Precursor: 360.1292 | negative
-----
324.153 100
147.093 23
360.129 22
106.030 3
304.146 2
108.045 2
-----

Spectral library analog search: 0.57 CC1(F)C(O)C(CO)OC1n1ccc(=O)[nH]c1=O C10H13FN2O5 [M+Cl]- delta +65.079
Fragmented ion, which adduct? [M+Cl]-
Give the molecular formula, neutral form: C16H21F2N3O2
Contained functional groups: alcohol, urea, pyridine, piperidine
Structure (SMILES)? O=C(Nc1cnc2c(c1)CCCC2)N1CCC(F)(F)C(CO)C1
MS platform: Orbitrap ID-X
Energy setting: stepped or merged NCE 15/20/60
